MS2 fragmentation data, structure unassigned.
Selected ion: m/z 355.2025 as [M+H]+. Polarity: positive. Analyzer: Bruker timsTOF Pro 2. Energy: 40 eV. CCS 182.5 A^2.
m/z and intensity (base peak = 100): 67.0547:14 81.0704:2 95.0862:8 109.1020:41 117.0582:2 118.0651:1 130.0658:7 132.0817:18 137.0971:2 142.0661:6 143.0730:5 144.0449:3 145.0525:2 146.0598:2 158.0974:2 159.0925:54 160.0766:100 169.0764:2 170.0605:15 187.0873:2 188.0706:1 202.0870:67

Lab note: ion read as [M+H]+, so M = 355.2025 - 1.0073 = 354.1952 Da.
Candidate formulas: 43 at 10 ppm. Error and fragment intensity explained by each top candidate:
C14H26N8OS +0.6 ppm, 95%
C21H26N2O3 +2.5 ppm, 100%
C15H27N6O2P +5.4 ppm, 100%
C14H23FN8O2 +6.8 ppm, 95%
C16H24F2N6O -7.7 ppm, 95%
Candidate C21H26N2O3 preferred (+2.5 ppm, RDBE 10); candidates such as C15H27N6O2P achieve the same coverage only with more heteroatom kinds.
Fragments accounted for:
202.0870 C12H12NO2+, loss of C9H15NO
170.0605 C11H8NO+, loss of C10H19NO2
160.0766 C10H10NO+, loss of C11H17NO2
159.0925 C10H11N2+, loss of C11H16O3; tryptophan immonium
132.0817 C9H10N+, loss of C12H17NO3
109.1020 C8H13+, loss of C13H14N2O3
67.0547 C5H7+, loss of C16H20N2O3
Likely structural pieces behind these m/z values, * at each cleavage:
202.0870 *C(Cc1c[nH]c2ccccc12)C(=O)OC
170.0605 *C(=O)C(*)Cc1c[nH]c2ccccc12
159.0925 *NC(*)Cc1c[nH]c2ccccc12
132.0817 *Cc1c[nH]c2ccccc12
All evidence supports C21H26N2O3 with the connectivity c1(CC(NC(=O)CC2CC3CCC2C3)C(=O)OC)c[nH]c2ccccc12.
